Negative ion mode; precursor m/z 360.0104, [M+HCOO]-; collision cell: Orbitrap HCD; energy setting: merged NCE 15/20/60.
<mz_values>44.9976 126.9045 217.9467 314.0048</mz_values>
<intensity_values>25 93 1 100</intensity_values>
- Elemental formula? C12H14INO
- Fragment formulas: 314.0048 C12H13INO-; 126.9045 I-
- Candidate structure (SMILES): C(=O)(Nc1ccc(I)cc1)C1CCCC1
